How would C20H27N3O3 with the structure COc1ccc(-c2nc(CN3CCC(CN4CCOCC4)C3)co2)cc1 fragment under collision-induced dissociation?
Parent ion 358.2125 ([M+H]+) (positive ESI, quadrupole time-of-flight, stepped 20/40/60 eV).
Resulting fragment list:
Mass	Abund	label
358.213	100	C20H28N3O3+
271.145	7	C16H19N2O2+
188.071	23	C11H10NO2+
160.076	16	C10H10NO+
133.065	74
118.042	14
100.076	8	C5H10NO+
90.047	4	C7H6+
CCS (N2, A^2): 184.2
